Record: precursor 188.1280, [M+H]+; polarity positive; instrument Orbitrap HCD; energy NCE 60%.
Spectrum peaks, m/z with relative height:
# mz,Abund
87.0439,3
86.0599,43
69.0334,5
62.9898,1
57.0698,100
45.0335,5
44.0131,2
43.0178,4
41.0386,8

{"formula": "C9H17NO3", "name": "Pivagabine", "smiles": "CC(C)(C)C(=O)NCCCC(=O)O"}
